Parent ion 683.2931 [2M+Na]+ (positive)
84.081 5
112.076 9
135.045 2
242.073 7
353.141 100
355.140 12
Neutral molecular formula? C17H22N4OS. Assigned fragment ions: 353.141 C17H22N4NaOS+; 112.076 C6H10NO+; 84.081 C5H10N+. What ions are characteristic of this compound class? 84.081 = tetrahydropyridinium (piperidine type). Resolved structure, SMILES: CCn1c(SCN2CCCCC2=O)nnc1-c1ccccc1C. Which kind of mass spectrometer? Bruker timsTOF Pro 2. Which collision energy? 60 eV. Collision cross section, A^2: 264.5.
